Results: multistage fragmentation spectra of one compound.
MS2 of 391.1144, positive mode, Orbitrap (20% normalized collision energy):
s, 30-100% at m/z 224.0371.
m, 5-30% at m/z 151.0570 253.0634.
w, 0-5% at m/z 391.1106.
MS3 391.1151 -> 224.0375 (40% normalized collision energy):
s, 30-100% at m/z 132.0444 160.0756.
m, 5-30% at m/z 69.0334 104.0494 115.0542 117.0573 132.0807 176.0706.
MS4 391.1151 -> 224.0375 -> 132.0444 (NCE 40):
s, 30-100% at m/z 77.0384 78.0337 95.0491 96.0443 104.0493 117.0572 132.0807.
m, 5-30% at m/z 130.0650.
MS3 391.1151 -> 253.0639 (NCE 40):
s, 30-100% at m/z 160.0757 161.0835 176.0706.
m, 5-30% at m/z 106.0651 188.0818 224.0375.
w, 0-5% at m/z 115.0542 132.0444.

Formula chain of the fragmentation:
C19H23N2O3S2+ -(C9H13NS)-> C10H10NO3S+ -(C2H4O2S)-> C8H6NO+
C19H23N2O3S2+ -(C8H10S)-> C11H13N2O3S+
How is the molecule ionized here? [M+H]+
Give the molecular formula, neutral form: C19H22N2O3S2
SMILES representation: O=C1CCCN1c1ccc(S(=O)(=O)NCc2csc3c2CCCC3)cc1
